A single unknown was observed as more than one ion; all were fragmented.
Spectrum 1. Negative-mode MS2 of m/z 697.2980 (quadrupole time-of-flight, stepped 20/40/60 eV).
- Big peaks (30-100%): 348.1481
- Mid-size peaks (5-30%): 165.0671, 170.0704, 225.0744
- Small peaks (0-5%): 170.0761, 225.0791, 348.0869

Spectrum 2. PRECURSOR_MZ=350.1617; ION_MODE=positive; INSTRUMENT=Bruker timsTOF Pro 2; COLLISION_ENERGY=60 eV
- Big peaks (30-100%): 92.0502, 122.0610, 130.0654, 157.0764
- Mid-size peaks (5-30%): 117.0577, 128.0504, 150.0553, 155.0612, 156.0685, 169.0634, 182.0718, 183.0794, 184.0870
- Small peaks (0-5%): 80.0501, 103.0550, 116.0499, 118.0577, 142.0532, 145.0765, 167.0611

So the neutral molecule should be 349.1526 from 697.2980 as [2M-H]-, 349.1544 from 350.1617 as [M+H]+.
1. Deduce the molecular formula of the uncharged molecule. C19H19N5O2
2. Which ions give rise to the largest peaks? from the [M+H]+ precursor, 184.0870 C11H10N3+, 157.0764 C10H9N2+, 156.0685 C10H8N2+, 122.0610 C7H8NO+, 92.0502 C6H6N+
3. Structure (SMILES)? COc1cccnc1CC(=O)N1CCc2nc[nH]c2C1c1cccnc1
